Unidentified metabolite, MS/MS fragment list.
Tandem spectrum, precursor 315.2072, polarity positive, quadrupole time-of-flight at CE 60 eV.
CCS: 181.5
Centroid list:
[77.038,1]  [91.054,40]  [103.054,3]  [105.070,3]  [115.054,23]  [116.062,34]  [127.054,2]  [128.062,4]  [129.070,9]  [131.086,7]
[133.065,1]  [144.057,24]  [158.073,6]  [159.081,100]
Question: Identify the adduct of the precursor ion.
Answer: [M+H]+
Question: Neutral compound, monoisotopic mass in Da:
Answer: 314.1994
Question: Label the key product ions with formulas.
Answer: 159.081 C11H11O+, 158.073 C11H10O+, 144.057 C10H8O+, 131.086 C10H11+, 129.070 C10H9+, 116.062 C9H8+, 115.054 C9H7+, 91.054 C7H7+
Question: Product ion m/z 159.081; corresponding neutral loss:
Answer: C8H16N2O
Question: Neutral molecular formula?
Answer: C19H26N2O2
Question: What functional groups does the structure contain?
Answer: amide, tertiary amine, benzene ring, piperidine, furan
Question: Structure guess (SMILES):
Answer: Cc1cc2oc(CN3CCC(CC(=O)NC)CC3)cc2cc1C
